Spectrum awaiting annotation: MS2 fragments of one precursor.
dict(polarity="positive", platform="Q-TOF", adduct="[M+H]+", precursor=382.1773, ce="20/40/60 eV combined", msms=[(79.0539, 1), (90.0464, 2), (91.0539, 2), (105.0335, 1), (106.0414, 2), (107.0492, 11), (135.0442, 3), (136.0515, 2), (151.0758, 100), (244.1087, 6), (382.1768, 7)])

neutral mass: 381.1689
precursor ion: C21H24N3O4+
fragments: 244.1087 C13H14N3O2+; 151.0758 C9H11O2+; 135.0442 C8H7O2+; 107.0492 C7H7O+
formula: C21H23N3O4
groups: methoxy, aniline nitrogen, benzene ring
smiles: CCOc1ccc(-n2ccnc(NCc3ccc(OC)c(OC)c3)c2=O)cc1
